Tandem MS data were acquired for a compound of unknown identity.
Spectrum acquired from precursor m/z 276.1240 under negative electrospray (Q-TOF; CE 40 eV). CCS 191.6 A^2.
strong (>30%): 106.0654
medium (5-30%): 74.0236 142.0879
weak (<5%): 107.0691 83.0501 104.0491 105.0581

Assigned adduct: [M-H]-. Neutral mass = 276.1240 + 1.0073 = 277.1313 Da.
At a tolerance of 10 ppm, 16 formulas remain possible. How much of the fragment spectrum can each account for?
C15H19NO4 -0.5 ppm, 98%
C8H19N7O2S -2.9 ppm, 100%
C11H15N7O2 +9.2 ppm, 100%
Fragments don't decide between C15H19NO4 and C11H15N7O2 here. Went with C15H19NO4 (-0.5 ppm, RDBE 7).
MS2 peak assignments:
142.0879 C7H12NO2-, loss of C8H6O2
106.0654 C7H8N-, loss of C8H10O4
74.0236 C2H4NO2-, loss of C13H14O2
Putative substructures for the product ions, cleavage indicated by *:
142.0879 *NC(=O)COC1CCCC1
106.0654 *Nc1ccc(C)c(*)c1
74.0236 *NC(=O)CO*
Identified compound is 5-[2-(cyclopentyloxy)acetamido]-2-methylbenzoic acid; C15H19NO4; Cc1ccc(NC(=O)COC2CCCC2)cc1C(=O)O
